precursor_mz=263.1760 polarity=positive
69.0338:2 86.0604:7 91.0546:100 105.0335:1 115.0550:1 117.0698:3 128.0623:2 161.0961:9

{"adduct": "[M+H]+", "formula": "C15H22N2O2", "smiles": "NCCCC(=O)NC(c1ccccc1)C1CCCO1", "instrument": "Bruker timsTOF Pro 2", "collision_energy": "40 eV", "ccs": "168.1"}
